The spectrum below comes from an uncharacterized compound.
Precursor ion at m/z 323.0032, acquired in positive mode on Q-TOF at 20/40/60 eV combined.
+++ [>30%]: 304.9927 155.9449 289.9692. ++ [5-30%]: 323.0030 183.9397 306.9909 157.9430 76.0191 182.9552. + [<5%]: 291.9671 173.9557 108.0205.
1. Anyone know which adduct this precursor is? [M+H]+
2. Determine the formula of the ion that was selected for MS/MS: C13H12BrN2O3+
3. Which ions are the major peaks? 304.9927 C13H10BrN2O2+; 289.9692 C12H7BrN2O2+; 183.9397 C6H3BrNO+; 155.9449 C5H3BrN+; 76.0191 C5H2N+
4. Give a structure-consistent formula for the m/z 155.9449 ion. C5H3BrN+
5. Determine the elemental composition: C13H11BrN2O3
6. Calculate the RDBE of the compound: 9
7. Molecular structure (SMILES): COc1cccc(NC(=O)c2ccc(Br)cn2)c1O
8. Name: 5-bromo-N-(2-hydroxy-3-methoxyphenyl)pyridine-2-carboxamide
